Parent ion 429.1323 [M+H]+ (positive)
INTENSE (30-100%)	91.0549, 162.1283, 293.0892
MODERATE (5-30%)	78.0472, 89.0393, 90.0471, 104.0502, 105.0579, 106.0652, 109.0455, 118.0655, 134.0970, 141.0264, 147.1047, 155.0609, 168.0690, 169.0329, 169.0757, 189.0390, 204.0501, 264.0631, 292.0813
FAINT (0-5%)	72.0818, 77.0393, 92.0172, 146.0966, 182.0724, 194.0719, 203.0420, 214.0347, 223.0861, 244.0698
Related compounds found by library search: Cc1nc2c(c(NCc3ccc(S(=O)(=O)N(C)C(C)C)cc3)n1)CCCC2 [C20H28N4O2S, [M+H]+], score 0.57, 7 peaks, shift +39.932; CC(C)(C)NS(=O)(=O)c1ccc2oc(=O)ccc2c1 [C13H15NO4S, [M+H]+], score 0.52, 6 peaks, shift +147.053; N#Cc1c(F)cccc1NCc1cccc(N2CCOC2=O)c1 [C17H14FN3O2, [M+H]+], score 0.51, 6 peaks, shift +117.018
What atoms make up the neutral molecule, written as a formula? C17H19F3N6O2S
Precursor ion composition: C17H20F3N6O2S+
Annotated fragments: 292.0813 C13H9F3N5+; 204.0501 C6H5F3N5+; 189.0390 C6H4F3N4+; 106.0652 C7H8N+; 72.0818 C4H10N+
Top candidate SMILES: O=S(=O)(c1ccc(CNc2ccc3nnc(C(F)(F)F)n3n2)cc1)N(CC)CC
MS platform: Bruker timsTOF Pro 2
Collision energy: 60 eV
Collision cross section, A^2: 205.8
